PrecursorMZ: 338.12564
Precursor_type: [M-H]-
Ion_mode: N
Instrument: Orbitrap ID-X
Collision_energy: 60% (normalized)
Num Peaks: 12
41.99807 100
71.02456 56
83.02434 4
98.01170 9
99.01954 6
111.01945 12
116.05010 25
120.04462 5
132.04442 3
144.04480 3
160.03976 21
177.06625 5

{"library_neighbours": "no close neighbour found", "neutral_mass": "339.1331", "formula": "C17H17N5O3", "smiles": "Cn1cccc1-c1noc(CNC(=O)CNC(=O)c2ccccc2)n1"}
